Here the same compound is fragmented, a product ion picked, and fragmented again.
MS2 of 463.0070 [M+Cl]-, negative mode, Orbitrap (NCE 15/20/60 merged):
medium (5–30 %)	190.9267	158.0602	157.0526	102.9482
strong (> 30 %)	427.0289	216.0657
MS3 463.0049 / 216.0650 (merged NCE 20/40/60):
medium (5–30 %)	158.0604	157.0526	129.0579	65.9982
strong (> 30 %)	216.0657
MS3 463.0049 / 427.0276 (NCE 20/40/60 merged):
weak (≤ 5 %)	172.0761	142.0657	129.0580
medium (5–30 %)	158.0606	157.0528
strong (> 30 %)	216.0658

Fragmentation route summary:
C20H17BrClN2O4-, minus C8H7BrClNO gives C12H10NO3-
C20H17BrClN2O4-, minus ClH gives C20H16BrN2O4-
formula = C20H17BrN2O4
smiles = COC(=O)c1cc(OCC(=O)Nc2ccc(Br)cc2)c2cc(C)ccc2n1
